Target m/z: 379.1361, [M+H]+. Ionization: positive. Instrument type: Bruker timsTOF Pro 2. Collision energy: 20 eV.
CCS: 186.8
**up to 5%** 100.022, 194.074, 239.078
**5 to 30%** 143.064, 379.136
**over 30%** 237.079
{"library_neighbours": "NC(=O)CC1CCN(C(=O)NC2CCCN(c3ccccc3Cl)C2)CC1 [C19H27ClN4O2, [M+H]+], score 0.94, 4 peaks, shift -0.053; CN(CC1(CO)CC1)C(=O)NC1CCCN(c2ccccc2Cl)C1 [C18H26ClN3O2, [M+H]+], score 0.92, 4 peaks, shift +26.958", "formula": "C18H23ClN4OS", "rdbe": "9", "smiles": "O=C(NC1CCCN(c2ccccc2Cl)C1)N(C)Cc1nc(C)cs1"}
